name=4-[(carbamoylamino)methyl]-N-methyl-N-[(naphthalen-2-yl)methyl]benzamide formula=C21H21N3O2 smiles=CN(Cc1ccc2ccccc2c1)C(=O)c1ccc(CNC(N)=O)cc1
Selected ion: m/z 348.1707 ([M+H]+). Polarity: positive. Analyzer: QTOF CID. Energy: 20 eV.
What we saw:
peaks <- data.frame(mz = c(141.0707, 177.0666, 331.1451, 348.1720),
  intensity = c(1.00, 0.11, 0.06, 0.41),
  assignment = c("C11H9+", "C9H9N2O2+", "C21H19N2O2+", "C21H22N3O2+"))
